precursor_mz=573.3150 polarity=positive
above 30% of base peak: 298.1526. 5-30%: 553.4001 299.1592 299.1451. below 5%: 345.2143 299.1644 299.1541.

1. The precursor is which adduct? [2M+Na]+
2. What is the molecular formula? C15H21N3O2
3. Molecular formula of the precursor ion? C30H42N6NaO4+
4. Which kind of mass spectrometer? Bruker timsTOF Pro 2
5. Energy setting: 20 eV
6. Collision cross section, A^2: 237.3
